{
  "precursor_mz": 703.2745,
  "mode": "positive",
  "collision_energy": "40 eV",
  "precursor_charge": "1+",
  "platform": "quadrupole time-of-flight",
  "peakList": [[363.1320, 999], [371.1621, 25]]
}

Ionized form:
[2M+Na]+
What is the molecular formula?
C19H20N2O4
Major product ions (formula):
363.1320 C19H20N2NaO4+
